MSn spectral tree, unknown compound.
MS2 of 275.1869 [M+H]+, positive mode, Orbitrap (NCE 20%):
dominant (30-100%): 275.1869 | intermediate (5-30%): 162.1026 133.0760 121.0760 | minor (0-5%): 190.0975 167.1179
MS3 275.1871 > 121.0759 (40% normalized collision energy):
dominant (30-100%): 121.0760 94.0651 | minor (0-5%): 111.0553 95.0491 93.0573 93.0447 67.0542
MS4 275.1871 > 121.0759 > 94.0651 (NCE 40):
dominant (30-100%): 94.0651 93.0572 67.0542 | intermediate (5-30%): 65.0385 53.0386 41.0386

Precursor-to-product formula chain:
C15H23N4O+ -(C8H14N2O)-> C7H9N2+ -(CHN)-> C6H8N+
Molecular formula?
C15H22N4O
Exam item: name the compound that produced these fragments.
2-(4-amino-5,6,7,8-tetrahydro-1,6-naphthyridin-6-yl)-N-(cyclobutylmethyl)acetamide
Best-matching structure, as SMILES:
Nc1ccnc2c1CN(CC(=O)NCC1CCC1)CC2
